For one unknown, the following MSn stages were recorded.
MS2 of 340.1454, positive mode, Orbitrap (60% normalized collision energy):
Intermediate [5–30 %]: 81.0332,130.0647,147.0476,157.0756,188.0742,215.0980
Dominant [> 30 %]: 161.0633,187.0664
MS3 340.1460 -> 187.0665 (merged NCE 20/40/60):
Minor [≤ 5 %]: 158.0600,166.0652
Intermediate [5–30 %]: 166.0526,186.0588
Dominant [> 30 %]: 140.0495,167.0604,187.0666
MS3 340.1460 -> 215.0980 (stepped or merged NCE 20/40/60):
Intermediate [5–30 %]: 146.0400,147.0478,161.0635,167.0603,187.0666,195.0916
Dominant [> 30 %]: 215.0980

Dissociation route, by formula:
C19H19FN3O2+ -(C8H11NO2)-> C11H8FN2+
C19H19FN3O2+ -(C6H7NO2)-> C13H12FN2+
Adduct	[M+H]+
Formula	C19H18FN3O2
Smiles	O=C(NCc1ccco1)C1CCCN1c1ccnc2c(F)cccc12
